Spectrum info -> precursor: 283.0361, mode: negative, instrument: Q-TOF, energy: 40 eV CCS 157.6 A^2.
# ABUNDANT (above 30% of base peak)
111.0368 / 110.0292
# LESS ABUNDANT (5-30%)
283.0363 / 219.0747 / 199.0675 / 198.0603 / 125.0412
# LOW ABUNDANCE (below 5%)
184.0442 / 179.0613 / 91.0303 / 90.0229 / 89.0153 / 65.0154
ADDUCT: [M-H]-
NEUTRAL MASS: 284.0431
FORMULA: C12H10F2N2O2S
FRAGMENTS: 111.0368 C5H4FN2-
SMILES: Cc1cc(F)cc(S(=O)(=O)Nc2ccncc2F)c1
